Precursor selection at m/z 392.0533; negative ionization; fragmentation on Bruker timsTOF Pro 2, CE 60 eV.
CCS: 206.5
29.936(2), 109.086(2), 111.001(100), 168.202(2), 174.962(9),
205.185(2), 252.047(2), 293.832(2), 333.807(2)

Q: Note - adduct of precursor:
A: [M-H]-
Q: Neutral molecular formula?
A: C19H17ClFNO3S
Q: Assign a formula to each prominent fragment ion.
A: 174.962 C6H4ClO2S-; 111.001 C6H4Cl-
Q: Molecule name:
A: 1-(4-chlorobenzenesulfonyl)-N-[(1R,2S)-2-(4-fluorophenyl)cyclopropyl]cyclopropane-1-carboxamide
Q: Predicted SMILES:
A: C1(NC(=O)C2(S(=O)(=O)c3ccc(Cl)cc3)CC2)CC1c1ccc(F)cc1
